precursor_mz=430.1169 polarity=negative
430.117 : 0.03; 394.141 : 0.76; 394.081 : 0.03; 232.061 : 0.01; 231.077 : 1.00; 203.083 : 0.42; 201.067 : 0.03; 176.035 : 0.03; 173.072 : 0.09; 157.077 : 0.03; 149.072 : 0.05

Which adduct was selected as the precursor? [M+Cl]-. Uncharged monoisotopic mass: 395.1481. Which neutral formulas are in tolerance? C21H21N3O5 (-1.6 ppm), C16H30ClN3O2S2 (+1.8 ppm), C12H26ClF3N5O2P (+2.6 ppm), C18H22FN3O6 (-4.5 ppm); 60 CHNOPSFCl formulas within 5 ppm. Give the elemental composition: C21H21N3O5. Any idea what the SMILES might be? O=C(Nc1cnc2c(c1)COCC2)C1CC(=O)N(c2ccc3c(c2)OCCO3)C1. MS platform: Orbitrap ID-X, MSn scans merged into one pseudo-MS2. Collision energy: stepped or merged NCE 15/20/40/60.
